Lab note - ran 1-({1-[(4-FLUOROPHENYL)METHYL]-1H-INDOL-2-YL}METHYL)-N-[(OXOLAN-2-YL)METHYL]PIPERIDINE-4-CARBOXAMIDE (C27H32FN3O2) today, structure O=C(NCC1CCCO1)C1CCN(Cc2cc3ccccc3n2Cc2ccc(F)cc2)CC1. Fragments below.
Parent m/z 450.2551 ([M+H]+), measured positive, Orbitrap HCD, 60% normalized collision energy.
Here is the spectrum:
238.103 (100) = C16H13FN+, 109.044 (43) = C7H6F+, 236.087 (25) = C16H11FN+, 218.097 (17) = C16H12N+, 223.080 (16) = C15H10FN+, 221.076 (14) = C16H10F+, 237.096 (6) = C16H12FN+
